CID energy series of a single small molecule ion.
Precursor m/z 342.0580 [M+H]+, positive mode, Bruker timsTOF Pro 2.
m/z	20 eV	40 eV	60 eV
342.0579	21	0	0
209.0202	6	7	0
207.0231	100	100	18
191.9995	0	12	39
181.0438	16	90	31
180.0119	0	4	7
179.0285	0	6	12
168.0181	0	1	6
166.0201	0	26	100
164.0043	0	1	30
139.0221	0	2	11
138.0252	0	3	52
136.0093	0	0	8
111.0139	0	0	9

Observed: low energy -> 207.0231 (C9H7N2O2S+) base peak; high energy -> 166.0201 (C7H6N2OS+) base peak.
Which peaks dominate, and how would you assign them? 207.0231 C9H7N2O2S+; 191.9995 C8H4N2O2S+; 181.0438 C8H9N2OS+; 179.0285 C8H7N2OS+; 166.0201 C7H6N2OS+; 164.0043 C7H4N2OS+; 138.0252 C6H6N2S+. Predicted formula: C13H15N3O4S2. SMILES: C1C(NC(=O)Nc2nc3ccc(OC)cc3s2)CCS1(=O)=O. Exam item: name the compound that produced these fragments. 1-(1,1-dioxo-1lambda6-thiolan-3-yl)-3-(6-methoxy-1,3-benzothiazol-2-yl)urea.
